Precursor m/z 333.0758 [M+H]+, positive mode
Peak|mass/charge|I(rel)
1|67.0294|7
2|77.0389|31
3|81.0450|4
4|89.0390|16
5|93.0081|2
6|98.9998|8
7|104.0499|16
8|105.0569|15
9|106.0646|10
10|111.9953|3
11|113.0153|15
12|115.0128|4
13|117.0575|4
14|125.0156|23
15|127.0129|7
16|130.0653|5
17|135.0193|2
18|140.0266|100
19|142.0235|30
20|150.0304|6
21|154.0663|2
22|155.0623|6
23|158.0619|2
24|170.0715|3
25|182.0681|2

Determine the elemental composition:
C15H13ClN4O3
Precursor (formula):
C15H14ClN4O3+
Best-matching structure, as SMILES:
Cc1cc(Cl)ccc1NC(=O)c1nn(C)c(=O)c2noc(C)c12
Instrument:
Bruker timsTOF Pro 2
Energy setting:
60 eV
CCS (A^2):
179.6
